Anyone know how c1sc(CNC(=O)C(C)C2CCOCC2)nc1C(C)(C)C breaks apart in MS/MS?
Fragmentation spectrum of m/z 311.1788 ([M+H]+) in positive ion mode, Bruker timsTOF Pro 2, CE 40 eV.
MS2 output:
ions = {79.055: 0.033, 83.050: 0.795, 83.086: 0.025, 93.071: 0.038, 95.086: 0.230, 97.065: 0.592, 99.027: 0.035, 113.042: 0.096, 113.097: 0.061, 127.058: 0.020, 154.069: 1.000, 171.096: 0.059}
Collision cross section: 175.1
